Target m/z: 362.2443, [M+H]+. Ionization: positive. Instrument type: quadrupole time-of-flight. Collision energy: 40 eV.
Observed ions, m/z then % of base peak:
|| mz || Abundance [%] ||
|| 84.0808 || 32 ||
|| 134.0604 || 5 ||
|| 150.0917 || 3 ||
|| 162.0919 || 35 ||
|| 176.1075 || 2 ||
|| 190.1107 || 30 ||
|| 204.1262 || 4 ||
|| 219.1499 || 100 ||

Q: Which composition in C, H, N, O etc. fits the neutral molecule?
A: C20H31N3O3
Q: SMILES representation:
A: COc1cccc(N2CCN(C(C)C(=O)N3CC(C)OC(C)C3)CC2)c1
